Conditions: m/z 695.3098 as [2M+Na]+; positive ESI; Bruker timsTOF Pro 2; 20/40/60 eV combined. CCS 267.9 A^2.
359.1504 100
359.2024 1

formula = C18H25ClN2O2
